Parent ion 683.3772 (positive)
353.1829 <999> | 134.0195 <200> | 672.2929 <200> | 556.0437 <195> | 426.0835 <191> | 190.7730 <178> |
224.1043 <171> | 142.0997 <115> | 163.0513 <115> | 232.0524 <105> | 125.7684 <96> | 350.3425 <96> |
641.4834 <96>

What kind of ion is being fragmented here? [2M+Na]+
neutral_monoisotopic_mass: 330.1943
Best-fit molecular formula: C19H26N2O3
Annotated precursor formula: C38H52N4NaO6+
Determine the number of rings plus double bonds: 8
Which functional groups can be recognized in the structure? methoxy, urea, benzene ring
Candidate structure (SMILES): COC1(CNC(=O)N2CCC=C(c3ccccc3)C2)CCOCC1
MS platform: Bruker timsTOF Pro 2
Energy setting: stepped 20/40/60 eV
CCS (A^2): 297.1
